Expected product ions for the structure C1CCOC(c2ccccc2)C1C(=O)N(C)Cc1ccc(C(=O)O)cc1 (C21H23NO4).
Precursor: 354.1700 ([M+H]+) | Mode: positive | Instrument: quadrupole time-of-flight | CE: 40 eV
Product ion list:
135.045/100[C8H7O2+] 107.050/24[C7H7O+] 117.071/7[C9H9+] 91.055/5[C7H7+] 145.066/5[C10H9O+]
